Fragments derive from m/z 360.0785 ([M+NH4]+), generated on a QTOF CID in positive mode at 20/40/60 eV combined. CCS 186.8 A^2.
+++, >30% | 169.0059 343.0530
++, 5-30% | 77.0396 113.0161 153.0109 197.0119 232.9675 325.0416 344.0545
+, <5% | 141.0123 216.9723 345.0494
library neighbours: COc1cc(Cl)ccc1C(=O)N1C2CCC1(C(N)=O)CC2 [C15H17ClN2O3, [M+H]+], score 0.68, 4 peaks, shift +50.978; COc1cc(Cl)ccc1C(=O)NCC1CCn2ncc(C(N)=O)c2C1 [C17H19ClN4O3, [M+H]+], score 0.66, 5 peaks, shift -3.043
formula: C14H15ClN2O4S
fragments: 343.0530 C14H16ClN2O4S+; 325.0416 C14H14ClN2O3S+; 232.9675 C8H6ClO4S+
neutral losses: H3N (ammonia from the adduct) to 343.0530
rdbe: 8
smiles: Cc1c(Cl)cc(S(=O)(=O)N2CCCC(C#N)C2)cc1C(=O)O
